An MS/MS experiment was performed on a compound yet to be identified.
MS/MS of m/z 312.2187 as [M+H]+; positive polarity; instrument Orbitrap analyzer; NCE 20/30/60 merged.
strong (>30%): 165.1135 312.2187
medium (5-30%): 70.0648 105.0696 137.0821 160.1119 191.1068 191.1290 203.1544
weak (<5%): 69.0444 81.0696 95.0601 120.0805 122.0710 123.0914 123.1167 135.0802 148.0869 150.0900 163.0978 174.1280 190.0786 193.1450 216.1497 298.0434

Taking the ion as [M+H]+, the neutral mass is 312.2187 - 1.0073 = 311.2114 Da.
Only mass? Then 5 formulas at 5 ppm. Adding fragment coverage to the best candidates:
C18H25N5 +1.4 ppm, 94%
C15H26FN5O -2.3 ppm, 93%
C17H30ClN3 -4.5 ppm, 20%
Coverage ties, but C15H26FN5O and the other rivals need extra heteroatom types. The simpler C18H25N5 is right (+1.4 ppm; RDBE 9).
Interpretation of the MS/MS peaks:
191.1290 C10H15N4+, loss of C8H11N
165.1135 C8H13N4+, loss of C10H13N
160.1119 C11H14N+, loss of C7H12N4
137.0821 C6H9N4+, loss of C12H17N
105.0696 C8H9+, loss of C10H17N5
81.0696 C6H9+, loss of C12H17N5
70.0648 C4H8N+, loss of C14H18N4
Fragment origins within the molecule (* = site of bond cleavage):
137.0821 *N(*)c1nccc(NCC)n1
105.0696 *CCc1ccccc1
So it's CCNc1ccnc(N2CCN(CCc3ccccc3)CC2)n1, which fits C18H25N5.
